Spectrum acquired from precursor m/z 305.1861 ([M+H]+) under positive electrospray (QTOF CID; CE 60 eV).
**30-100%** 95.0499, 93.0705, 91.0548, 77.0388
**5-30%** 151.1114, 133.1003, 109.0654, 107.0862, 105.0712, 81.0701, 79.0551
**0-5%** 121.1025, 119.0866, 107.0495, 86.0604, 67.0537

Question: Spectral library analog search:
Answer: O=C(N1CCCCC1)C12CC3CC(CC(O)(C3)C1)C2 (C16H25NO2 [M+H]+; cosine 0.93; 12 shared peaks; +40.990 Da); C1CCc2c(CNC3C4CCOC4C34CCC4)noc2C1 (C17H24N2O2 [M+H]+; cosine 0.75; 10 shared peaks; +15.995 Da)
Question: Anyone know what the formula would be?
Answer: C17H24N2O3
Question: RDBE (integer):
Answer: 7
Question: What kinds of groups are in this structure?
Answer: amide; alcohol
Question: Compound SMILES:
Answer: Cc1noc(C)c1NC(=O)CC12CC3CC(CC(O)(C3)C1)C2
